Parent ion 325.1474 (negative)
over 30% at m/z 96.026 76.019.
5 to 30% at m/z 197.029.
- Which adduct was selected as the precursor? [M-H]-
- Formulas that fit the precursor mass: C18H19FN4O (+1.2 ppm), C10H23FN6O3S (+3.2 ppm), C8H20F2N10S (-4.4 ppm), C13H28ClN2O3P (+6.3 ppm); 40 CHNOPSFCl formulas within 10 ppm
- Provide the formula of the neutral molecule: C18H19FN4O
- Which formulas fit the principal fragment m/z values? 96.026 C5H3FN-; 76.019 C5H2N-
- Can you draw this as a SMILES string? CN(C)CCn1ccc2ccc(NC(=O)c3ccncc3F)cc21
- Which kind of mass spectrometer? Bruker timsTOF Pro 2
- Which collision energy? 60 eV
- Collision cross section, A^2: 183.9
